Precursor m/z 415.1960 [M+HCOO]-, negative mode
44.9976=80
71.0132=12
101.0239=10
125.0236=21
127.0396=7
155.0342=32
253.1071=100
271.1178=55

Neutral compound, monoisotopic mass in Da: 370.1992
Formula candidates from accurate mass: C16H22N10O (0.0 ppm), C14H32FN4O2PS (+2.8 ppm), C17H32F2O4S (-3.1 ppm), C13H23FN10O2 (-3.1 ppm), C19H30O7 (-3.7 ppm); 28 CHNOPSFCl formulas within 5 ppm
Neutral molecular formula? C19H30O7
Give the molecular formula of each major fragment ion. 271.1178 C13H19O6-; 253.1071 C13H17O5-; 155.0342 C7H7O4-; 127.0396 C6H7O3-; 125.0236 C6H5O3-; 101.0239 C4H5O3-; 71.0132 C3H3O2-; 44.9976 CHO2-
What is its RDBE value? 5
Resolved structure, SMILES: OC1OC(C2COC3(CCCCC3)O2)C2OC3(CCCCC3)OC2C1O
MS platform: Orbitrap ID-X
Collision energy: NCE 20%
